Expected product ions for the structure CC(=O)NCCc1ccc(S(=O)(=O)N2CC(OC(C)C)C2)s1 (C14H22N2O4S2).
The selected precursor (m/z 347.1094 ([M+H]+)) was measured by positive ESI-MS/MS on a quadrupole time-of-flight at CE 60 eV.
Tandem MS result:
68.9799:21 80.0499:21[C5H6N+] 82.0661:46[C5H8N+] 92.0498:33 93.0580:999 97.0114:812[C5H5S+] 99.0271:482[C5H7S+] 105.0590:25 108.0028:21[C6H4S+] 109.0114:619[C6H5S+] 111.0262:99[C6H7S+] 113.0063:92 125.0061:544 126.0379:446[C6H8NS+] 130.0660:21 138.0380:279[C7H8NS+] 140.0164:48 172.9734:42[C6H5O2S2+] 182.0635:39
